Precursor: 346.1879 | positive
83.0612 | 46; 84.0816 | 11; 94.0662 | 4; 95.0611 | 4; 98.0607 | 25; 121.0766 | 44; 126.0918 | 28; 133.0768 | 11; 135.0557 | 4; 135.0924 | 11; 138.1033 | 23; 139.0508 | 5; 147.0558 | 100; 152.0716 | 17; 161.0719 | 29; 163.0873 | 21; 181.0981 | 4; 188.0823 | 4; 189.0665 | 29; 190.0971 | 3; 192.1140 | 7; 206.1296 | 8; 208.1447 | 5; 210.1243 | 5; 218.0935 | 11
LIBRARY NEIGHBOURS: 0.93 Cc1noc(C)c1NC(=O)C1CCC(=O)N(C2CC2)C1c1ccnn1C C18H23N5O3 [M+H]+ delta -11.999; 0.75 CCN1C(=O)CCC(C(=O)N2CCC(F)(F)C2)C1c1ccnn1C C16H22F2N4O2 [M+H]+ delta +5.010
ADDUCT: [M+H]+
CANDIDATE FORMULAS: C17H23N5O3 (+1.5 ppm), C14H24FN5O4 (-1.8 ppm), C17H31NO2S2 (+2.9 ppm), C15H22F3N5O (+8.6 ppm); 37 CHNOPSFCl formulas within 10 ppm
FORMULA: C17H23N5O3
DIAGNOSTIC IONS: 84.0816 = tetrahydropyridinium (piperidine type)
GROUPS: amide; lactam; pyrazole
SMILES: CCN1C(=O)CCC(C(=O)Nc2c(C)noc2C)C1c1ccnn1C
INSTRUMENT: Bruker timsTOF Pro 2
COLLISION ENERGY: 40 eV
CCS: 186.4
